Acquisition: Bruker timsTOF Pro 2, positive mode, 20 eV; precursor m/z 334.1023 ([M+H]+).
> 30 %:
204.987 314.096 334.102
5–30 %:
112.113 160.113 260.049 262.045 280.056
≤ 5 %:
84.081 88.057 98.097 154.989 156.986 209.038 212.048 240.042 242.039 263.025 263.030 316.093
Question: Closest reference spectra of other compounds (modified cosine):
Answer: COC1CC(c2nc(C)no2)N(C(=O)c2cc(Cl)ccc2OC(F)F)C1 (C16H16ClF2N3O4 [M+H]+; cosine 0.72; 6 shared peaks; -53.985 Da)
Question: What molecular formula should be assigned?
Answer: C15H18ClF2NO3
Question: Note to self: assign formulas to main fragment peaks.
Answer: 314.096 C15H18ClFNO3+, 280.056 C11H13ClF2NO3+, 260.049 C11H12ClFNO3+, 204.987 C8H4ClF2O2+, 112.113 C7H14N+
Question: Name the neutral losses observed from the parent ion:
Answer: FH (hydrogen fluoride) to 314.096
Question: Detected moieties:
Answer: amide; benzene ring; aryl chloride
Question: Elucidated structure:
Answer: CCC1CN(C(=O)c2cc(Cl)ccc2OC(F)F)CCCO1
Question: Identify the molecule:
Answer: 4-[5-chloro-2-(difluoromethoxy)benzoyl]-2-ethyl-1,4-oxazepane
